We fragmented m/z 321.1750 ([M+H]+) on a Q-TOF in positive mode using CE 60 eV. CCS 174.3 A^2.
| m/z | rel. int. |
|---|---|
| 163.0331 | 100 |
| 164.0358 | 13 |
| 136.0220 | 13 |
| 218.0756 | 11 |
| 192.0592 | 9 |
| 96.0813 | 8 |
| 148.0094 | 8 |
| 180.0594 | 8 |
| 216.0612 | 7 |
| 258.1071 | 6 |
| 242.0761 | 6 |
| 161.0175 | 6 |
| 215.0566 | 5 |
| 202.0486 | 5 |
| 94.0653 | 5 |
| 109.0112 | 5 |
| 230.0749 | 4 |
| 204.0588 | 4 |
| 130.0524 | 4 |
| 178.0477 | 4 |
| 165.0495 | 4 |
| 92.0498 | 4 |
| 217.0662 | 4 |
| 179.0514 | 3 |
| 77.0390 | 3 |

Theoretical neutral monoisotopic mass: 320.1671
Looking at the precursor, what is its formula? C16H25N4OS+
Annotate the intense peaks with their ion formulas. 218.0756 C11H12N3S+, 192.0592 C9H10N3S+, 163.0331 C8H7N2S+
m/z 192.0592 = C9H10N3S+
The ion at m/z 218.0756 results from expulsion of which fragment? C5H13NO
Formula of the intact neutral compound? C16H24N4OS
Calculate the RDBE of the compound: 7
Functional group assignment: alcohol; tertiary amine; aniline nitrogen; piperidine; thiophene; pyrimidine
Can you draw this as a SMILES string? Cc1sc2ncnc(N3CCCC(O)(CN(C)C)C3)c2c1C
